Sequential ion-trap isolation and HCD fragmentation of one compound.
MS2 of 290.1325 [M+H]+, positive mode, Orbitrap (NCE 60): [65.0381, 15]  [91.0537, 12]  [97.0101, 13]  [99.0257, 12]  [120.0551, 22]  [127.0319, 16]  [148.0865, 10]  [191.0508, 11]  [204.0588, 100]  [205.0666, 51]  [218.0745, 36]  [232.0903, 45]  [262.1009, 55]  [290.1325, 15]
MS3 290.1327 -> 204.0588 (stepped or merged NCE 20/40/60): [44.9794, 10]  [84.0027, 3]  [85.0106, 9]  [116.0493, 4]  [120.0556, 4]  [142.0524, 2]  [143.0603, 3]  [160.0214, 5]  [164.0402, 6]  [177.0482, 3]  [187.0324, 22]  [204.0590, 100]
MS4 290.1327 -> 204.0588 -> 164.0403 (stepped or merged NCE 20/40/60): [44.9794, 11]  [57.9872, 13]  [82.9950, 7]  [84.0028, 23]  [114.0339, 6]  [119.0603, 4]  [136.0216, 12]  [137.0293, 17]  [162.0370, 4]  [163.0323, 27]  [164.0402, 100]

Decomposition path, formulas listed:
C15H20N3OS+ -(C5H10O)-> C10H10N3S+ -(C2H2N)-> C8H8N2S+
Q: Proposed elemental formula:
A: C15H19N3OS
Q: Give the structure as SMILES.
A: CCNc1cc(-c2nc(C3CCOCC3)cs2)ccn1
